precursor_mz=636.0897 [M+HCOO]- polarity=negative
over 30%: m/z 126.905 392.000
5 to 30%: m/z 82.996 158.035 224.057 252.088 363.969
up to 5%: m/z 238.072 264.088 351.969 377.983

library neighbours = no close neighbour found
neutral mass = 591.0913
formula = C23H26IN7O2S
fragments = 126.905 I-; 82.996 C4H3S-
diagnostic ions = 126.905 = iodide
class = Benzenoids > Benzene and substituted derivatives > N-phenylureas
groups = amide; aniline nitrogen; urea; benzene ring; pyrrolidine; thiophene; pyrimidine
smiles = O=C(NCCCNc1nc(Nc2cccc(NC(=O)N3CCCC3)c2)ncc1I)c1cccs1
instrument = Orbitrap ID-X
collision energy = NCE 60
